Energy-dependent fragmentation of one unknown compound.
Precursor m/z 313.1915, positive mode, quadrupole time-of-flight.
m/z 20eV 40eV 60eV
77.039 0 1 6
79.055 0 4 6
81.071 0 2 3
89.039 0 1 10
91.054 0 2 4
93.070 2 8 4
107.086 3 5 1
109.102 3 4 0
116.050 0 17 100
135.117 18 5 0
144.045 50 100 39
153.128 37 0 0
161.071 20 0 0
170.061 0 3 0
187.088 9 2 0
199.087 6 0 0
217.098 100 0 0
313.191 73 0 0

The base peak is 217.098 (C12H13N2O2+) when the collision energy is low and 116.050 (C8H6N+) when it is high.
State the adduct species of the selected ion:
[M+H]+
Write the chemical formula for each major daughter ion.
217.098 C12H13N2O2+, 161.071 C9H9N2O+, 153.128 C10H17O+, 144.045 C9H6NO+, 135.117 C10H15+, 116.050 C8H6N+
What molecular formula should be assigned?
C19H24N2O2
Top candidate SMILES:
O=C(NC1CCOC2(CCCCC2)C1)c1cccc2cc[nH]c12
Name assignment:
N-{1-oxaspiro[5.5]undecan-4-yl}-1H-indole-7-carboxamide
